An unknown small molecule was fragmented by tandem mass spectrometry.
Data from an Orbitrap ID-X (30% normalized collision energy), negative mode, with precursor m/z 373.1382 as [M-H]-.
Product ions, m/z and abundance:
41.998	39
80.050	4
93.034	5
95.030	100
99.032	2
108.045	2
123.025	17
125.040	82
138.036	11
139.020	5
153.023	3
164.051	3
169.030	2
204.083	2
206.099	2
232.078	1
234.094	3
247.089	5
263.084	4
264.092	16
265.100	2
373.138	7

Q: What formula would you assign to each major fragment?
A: 264.092 C13H13FN2O3-; 247.089 C13H12FN2O2-; 138.036 C7H5FNO-; 125.040 C7H6FO-; 123.025 C7H4FO-; 95.030 C6H4F-; 93.034 C6H5O-; 41.998 CNO-
Q: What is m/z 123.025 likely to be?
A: C7H4FO-
Q: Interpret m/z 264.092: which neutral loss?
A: C7H6F
Q: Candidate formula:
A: C20H20F2N2O3
Q: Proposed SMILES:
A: O=C(NOCc1ccc(F)cc1)C1CCCN(C(=O)c2ccc(F)cc2)C1
